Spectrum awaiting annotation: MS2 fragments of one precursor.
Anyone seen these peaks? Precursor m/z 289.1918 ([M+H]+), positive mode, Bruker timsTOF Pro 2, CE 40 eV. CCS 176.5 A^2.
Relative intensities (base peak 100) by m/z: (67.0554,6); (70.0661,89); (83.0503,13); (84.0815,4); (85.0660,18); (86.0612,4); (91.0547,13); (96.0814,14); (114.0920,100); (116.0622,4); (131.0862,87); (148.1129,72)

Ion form [M+H]+; neutral M computed as 289.1918 - 1.0073 = 288.1845.
Against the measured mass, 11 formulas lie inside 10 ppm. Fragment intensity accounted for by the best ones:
C14H25FN2O3 -1.4 ppm, 28%
C17H24N2O2 +2.6 ppm, 68%
C10H21FN8O +7.9 ppm, 49%
C14H28N2O2S -9.1 ppm, 28%
C12H22F2N6 -10.0 ppm, 25%
C17H24N2O2 was retained as the molecular formula: +2.6 ppm, RDBE 7, best fragment agreement.
Peak-by-peak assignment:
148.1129 C10H14N+, loss of C7H11NO2
131.0862 C10H11+, loss of C7H14N2O2
114.0920 C6H12NO+, loss of C11H13NO
85.0660 C5H9O+, loss of C12H16N2O
70.0661 C4H8N+, loss of C13H17NO2
Give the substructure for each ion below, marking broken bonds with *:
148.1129 *N1CCc2ccccc2C1C
131.0862 *CCc1ccccc1C(*)C
114.0920 *CNCC1CCCO1
85.0660 *CC1CCCO1
So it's CC1c2ccccc2CCN1C(=O)CNCC1CCCO1, which fits C17H24N2O2.
